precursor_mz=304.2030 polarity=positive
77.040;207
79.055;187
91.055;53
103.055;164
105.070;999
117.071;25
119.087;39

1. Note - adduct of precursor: [M+H]+
2. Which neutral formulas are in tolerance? C16H30ClNO2 (-2.6 ppm), C17H25N3O2 (+3.5 ppm), C12H26ClN7 (+6.3 ppm), C14H29N3O2S (-7.7 ppm), C12H23F2N7 (-8.5 ppm); 12 CHNOPSFCl formulas within 10 ppm
3. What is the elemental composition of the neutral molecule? C17H25N3O2
4. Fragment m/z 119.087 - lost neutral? C8H15N3O2
5. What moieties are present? amide; lactam; tertiary amine; benzene ring; piperazine
6. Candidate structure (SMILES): C1CN(CC(N)=O)C(=O)CN1Cc1ccccc1CC(C)C
7. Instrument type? Bruker timsTOF Pro 2
8. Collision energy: 60 eV
9. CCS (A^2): 173.4
